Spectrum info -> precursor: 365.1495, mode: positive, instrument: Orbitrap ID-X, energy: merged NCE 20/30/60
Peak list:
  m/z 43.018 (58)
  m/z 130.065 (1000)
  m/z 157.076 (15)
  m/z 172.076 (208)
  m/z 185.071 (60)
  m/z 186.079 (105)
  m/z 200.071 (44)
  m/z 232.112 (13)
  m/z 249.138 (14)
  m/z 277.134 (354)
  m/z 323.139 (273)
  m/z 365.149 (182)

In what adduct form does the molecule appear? [M+H]+. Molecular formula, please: C21H20N2O4. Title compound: EiM08-11072. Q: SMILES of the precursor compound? CC(=O)c1cn(CC(=O)NC(Cc2ccccc2)C(=O)O)c2ccccc12.
